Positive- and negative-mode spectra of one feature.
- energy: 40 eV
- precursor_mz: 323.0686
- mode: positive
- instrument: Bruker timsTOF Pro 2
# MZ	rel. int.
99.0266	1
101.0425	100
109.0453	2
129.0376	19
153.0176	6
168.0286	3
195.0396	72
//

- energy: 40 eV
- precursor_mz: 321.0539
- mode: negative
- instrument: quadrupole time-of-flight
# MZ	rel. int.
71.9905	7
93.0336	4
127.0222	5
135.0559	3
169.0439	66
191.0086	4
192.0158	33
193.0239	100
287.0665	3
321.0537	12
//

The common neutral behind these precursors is 322.0613 from 323.0686 as [M+H]+; 322.0612 from 321.0539 as [M-H]-.
Which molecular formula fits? C15H15FN2OS2. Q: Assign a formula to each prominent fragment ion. from the [M+H]+ precursor, 195.0396 C9H8FN2S+; 129.0376 C6H9OS+; 101.0425 C5H9S+. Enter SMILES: O=C(Nc1nc(-c2ccc(F)cc2)cs1)C1CCSCC1.
